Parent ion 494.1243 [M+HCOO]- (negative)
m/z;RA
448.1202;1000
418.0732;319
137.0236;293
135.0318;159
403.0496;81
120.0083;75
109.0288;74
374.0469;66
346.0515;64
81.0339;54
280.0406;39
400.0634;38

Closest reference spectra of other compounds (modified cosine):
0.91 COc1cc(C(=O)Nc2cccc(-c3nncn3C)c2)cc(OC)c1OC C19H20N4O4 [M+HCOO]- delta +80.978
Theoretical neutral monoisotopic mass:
449.1275
What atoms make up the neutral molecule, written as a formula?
C25H20FNO6
Precursor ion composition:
C26H21FNO8-
Give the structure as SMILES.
COc1cc(C(=O)Nc2ccc3oc(-c4ccccc4F)cc(=O)c3c2)cc(OC)c1OC
Instrument:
Orbitrap ID-X
Collision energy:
NCE 15/20/60 merged
